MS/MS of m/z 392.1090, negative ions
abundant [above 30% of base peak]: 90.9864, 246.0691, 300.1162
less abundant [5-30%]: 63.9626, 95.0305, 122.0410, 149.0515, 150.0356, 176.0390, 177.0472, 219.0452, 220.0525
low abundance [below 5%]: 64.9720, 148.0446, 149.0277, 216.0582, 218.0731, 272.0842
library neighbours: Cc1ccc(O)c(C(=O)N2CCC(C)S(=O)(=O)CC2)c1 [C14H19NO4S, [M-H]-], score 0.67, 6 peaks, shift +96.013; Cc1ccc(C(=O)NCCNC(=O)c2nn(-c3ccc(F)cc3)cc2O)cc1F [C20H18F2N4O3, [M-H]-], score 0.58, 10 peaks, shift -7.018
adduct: [M-H]-
neutral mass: 393.1159
formula: C18H20FN3O4S
fragments: 300.1162 C16H15FN3O2-; 246.0691 C12H9FN3O2-; 220.0525 C10H7FN3O2-; 95.0305 C6H4F-; 90.9864 C2H3O2S-
smiles: O=C(c1nn(-c2ccc(F)cc2)cc1O)N1CCC2(CCC2)S(=O)(=O)CC1
instrument: Bruker timsTOF Pro 2
collision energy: 40 eV
ccs: 191.6
